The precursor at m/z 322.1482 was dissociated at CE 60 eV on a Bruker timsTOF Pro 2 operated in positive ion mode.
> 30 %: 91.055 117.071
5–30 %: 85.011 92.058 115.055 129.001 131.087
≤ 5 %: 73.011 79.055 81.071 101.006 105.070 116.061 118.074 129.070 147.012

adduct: [M+H]+
neutral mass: 321.1399
formula: C17H23NO3S
smiles: O=C(C1CCS(=O)(=O)C1)N1CCCC1CCc1ccccc1
